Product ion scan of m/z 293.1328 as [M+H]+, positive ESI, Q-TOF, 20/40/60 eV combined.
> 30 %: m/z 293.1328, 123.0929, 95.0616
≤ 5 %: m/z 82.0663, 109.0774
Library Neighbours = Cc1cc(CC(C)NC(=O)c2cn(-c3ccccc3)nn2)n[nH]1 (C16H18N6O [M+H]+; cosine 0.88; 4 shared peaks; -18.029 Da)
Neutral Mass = 292.1245
Candidate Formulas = C15H20N2O2S (+3.3 ppm), C10H20F4N2OS (+7.8 ppm), C16H21O3P (+9.2 ppm); 31 CHNOPSFCl formulas within 10 ppm
Formula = C15H20N2O2S
Fragments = 123.0929 C7H11N2+; 95.0616 C5H7N2+
Smiles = CCn1cc(CCS(=O)(=O)c2ccc(C)c(C)c2)cn1
